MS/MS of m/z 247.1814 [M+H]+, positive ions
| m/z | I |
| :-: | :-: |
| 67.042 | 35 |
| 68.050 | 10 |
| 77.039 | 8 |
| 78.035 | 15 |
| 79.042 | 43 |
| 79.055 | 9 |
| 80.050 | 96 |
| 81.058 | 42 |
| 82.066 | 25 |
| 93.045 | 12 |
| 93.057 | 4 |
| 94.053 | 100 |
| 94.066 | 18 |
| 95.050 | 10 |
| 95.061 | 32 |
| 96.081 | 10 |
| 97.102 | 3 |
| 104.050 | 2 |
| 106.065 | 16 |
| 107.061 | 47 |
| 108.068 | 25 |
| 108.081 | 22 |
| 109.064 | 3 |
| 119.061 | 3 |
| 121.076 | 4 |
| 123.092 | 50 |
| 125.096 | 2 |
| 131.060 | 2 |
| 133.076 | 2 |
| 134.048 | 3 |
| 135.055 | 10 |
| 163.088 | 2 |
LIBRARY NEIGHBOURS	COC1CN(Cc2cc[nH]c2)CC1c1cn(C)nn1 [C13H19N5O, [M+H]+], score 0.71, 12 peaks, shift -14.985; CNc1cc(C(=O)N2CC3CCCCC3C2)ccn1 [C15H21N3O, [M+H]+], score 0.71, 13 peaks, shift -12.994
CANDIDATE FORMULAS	C15H22N2O (+3.7 ppm), C14H27ClO (-3.7 ppm), C12H26N2OS (-10.0 ppm); 6 CHNOPSFCl formulas within 10 ppm
FORMULA	C15H22N2O
SMILES	CCN(C(=O)C1C(C)(C)C1(C)C)c1cccnc1
INSTRUMENT	Bruker timsTOF Pro 2
COLLISION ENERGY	60 eV
